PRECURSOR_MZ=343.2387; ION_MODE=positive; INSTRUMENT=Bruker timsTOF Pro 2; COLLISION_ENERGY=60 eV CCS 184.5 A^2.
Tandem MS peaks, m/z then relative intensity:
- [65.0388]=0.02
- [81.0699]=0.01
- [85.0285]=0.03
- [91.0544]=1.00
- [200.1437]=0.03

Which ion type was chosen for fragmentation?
[M+H]+
Enter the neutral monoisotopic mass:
342.2307
Formula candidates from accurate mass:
C21H30N2O2 (+2.0 ppm), C20H35ClO2 (-3.3 ppm), C18H34N2O2S (-7.8 ppm); 22 CHNOPSFCl formulas within 10 ppm
Deduce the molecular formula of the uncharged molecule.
C21H30N2O2
Diagnostic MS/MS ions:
91.0544 = benzyl/tropylium
Structural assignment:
O=C(CCC1CCCO1)NC1CC2CCC(C1)N2Cc1ccccc1
